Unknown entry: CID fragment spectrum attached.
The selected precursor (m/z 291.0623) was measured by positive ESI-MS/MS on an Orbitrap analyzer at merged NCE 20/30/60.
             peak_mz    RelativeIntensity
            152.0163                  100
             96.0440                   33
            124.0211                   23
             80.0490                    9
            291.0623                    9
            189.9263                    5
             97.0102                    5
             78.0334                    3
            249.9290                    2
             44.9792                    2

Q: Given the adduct [M+H-H2O]+, what is the neutral mass? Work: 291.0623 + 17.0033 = 308.0656 Da.
38 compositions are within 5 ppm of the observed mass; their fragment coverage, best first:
C14H16N2O2S2 +0.9 ppm, 96%
C11H17FN2O3S2 -2.8 ppm, 96%
C11H14F2N2O4S +4.4 ppm, 96%
C6H18ClFN6OS2 -0.1 ppm, 56%
Equal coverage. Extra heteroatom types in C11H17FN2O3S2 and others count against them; C14H16N2O2S2 stands (+0.9 ppm, RDBE 8).
With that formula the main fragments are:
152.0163 C7H6NOS+, loss of C7H9NS
124.0211 C6H6NS+, loss of C8H9NOS
97.0102 C5H5S+, loss of C9H10N2OS
80.0490 C5H6N+, loss of C9H9NOS2
Formula C14H16N2O2S2 - structure s1cccc1C(C)(O)CNC(=O)c1cccnc1SC.
Chiral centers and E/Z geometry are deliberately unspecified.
